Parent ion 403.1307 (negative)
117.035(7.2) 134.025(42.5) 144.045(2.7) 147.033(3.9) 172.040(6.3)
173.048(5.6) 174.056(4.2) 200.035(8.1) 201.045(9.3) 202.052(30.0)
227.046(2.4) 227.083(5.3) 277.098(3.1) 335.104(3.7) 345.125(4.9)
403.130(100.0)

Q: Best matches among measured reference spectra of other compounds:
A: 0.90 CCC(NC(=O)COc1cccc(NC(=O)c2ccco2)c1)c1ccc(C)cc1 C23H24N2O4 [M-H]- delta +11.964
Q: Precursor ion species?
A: [M-H]-
Q: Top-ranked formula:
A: C23H20N2O5
Q: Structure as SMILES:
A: CC(NC(=O)COc1cccc(NC(=O)c2ccco2)c1)c1cc2ccccc2o1
Q: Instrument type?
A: Bruker timsTOF Pro 2
Q: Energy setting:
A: stepped 20/40/60 eV
Q: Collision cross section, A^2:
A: 196.2
